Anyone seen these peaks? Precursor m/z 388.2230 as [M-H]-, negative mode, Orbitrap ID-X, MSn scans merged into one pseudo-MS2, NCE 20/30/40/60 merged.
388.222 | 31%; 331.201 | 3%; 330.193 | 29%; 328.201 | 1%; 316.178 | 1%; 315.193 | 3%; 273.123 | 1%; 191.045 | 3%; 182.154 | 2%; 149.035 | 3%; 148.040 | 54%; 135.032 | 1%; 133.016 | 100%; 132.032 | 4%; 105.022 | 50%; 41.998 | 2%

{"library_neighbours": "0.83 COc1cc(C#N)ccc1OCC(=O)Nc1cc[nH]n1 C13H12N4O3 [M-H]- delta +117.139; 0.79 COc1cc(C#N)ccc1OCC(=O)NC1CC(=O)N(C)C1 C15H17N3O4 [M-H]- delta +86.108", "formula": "C21H31N3O4", "rdbe": "8", "smiles": "O=C(NN=Cc1ccc(OCC(N)=O)c(OC)c1)C1CCC(C(C)(C)C)CC1"}
